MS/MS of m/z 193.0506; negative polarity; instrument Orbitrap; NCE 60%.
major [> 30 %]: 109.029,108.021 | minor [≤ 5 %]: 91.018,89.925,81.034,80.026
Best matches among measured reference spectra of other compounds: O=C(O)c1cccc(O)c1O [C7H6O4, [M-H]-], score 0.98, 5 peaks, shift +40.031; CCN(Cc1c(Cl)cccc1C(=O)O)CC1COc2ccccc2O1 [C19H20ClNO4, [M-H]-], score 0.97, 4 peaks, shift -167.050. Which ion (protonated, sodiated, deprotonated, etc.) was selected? [M-H]-. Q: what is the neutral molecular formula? C10H10O4. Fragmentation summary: 109.029 C6H5O2-; 108.021 C6H4O2-. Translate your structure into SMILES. OC(=O)C1Oc2ccccc2OC1C. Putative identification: 3-methyl-2,3-dihydro-1,4-benzodioxine-2-carboxylic acid.
